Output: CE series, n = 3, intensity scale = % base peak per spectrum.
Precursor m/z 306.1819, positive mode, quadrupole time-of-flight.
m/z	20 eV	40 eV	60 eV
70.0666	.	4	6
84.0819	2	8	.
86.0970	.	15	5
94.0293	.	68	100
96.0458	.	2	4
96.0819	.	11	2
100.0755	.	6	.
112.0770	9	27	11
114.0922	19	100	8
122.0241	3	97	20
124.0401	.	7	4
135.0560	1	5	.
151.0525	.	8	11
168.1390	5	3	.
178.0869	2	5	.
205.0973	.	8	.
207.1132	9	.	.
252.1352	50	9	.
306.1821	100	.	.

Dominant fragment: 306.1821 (C16H24N3O3+) at low energy, 94.0293 (C5H4NO+) at high energy.
Question: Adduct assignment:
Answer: [M+H]+
Question: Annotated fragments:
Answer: 252.1352 C12H18N3O3+; 122.0241 C6H4NO2+; 114.0922 C6H12NO+; 112.0770 C6H10NO+; 96.0819 C6H10N+; 94.0293 C5H4NO+; 86.0970 C5H12N+
Question: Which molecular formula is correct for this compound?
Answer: C16H23N3O3
Question: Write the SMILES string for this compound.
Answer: CN1CCOC(CN(CC2CC2)C(=O)c2cncc(O)c2)C1
